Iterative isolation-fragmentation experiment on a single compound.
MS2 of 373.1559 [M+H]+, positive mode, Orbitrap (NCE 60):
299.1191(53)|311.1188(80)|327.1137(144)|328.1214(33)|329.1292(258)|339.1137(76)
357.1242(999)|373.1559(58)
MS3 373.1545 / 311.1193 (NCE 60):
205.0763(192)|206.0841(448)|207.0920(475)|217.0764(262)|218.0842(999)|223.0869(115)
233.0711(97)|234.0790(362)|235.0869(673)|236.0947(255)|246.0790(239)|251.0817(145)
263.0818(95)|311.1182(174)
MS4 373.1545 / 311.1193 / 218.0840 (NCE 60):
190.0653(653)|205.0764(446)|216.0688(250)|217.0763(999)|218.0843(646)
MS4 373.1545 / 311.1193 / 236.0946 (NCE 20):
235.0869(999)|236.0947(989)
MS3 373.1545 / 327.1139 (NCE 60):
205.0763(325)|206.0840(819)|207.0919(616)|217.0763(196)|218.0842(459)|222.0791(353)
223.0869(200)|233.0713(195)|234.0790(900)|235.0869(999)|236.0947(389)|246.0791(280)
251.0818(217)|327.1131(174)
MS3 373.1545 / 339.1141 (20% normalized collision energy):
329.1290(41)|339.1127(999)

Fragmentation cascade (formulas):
C23H21N2O3+, minus C2H6O2 gives C21H15N2O+, minus C6H5O gives C15H10N2+
C23H21N2O3+, minus C2H6O2 gives C21H15N2O+, minus C6H3 gives C15H12N2O+
C23H21N2O3+, minus C2H6O gives C21H15N2O2+
C23H21N2O3+, minus CH6O gives C22H15N2O2+
Formula	C23H20N2O3
Class	Diphenylethers
Smiles	COc1cc2nccc(Nc3cccc(Oc4ccccc4)c3)c2cc1OC
